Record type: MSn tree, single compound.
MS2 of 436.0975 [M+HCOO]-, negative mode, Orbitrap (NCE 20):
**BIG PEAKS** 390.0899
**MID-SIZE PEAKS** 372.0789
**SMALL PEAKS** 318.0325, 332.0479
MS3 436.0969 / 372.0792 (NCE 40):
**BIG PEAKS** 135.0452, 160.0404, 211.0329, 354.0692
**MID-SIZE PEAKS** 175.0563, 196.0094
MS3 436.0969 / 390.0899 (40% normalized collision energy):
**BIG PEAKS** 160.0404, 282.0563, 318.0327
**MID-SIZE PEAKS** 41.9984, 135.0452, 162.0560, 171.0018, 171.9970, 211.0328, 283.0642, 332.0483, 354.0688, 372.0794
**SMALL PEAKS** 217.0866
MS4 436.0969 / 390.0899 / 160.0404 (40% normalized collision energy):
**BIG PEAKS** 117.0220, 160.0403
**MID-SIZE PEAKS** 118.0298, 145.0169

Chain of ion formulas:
C21H20ClFNO6-, minus CH4O3 gives C20H16ClFNO3-
C21H20ClFNO6-, minus CH2O2 gives C20H18ClFNO4-, minus C11H12ClFO2 gives C9H6NO2-
1. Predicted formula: C20H19ClFNO4
2. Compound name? Tonabersat
3. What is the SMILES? CC(=O)c1ccc2c(c1)C(NC(=O)c1ccc(F)c(Cl)c1)C(O)C(C)(C)O2
